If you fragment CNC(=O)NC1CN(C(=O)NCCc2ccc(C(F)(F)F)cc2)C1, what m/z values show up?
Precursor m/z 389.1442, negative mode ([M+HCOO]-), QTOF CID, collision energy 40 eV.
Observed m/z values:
strong (>30%): 97.042 128.083
medium (5-30%): 159.042
CCS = 189.6
